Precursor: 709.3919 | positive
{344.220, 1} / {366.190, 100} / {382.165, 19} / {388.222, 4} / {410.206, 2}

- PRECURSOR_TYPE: [2M+Na]+
- Mass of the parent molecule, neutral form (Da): 343.2008
- Composition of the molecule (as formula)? C18H25N5O2
- Determine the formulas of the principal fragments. 366.190 C18H25N5NaO2+
- Which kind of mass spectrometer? Bruker timsTOF Pro 2
- Energy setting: 20 eV
- CCS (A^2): 257.2
